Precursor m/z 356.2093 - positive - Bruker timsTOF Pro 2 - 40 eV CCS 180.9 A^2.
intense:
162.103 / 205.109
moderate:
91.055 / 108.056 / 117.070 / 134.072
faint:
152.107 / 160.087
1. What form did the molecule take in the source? [M+H]+
2. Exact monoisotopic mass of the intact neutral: 355.2008
3. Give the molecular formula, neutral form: C19H25N5O2
4. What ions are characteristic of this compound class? 91.055 = benzyl/tropylium
5. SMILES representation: O=C(NC(CO)Cc1ccccc1)NC1CCCN(c2ncccn2)C1
6. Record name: 3-(1-hydroxy-3-phenylpropan-2-yl)-1-[1-(pyrimidin-2-yl)piperidin-3-yl]urea
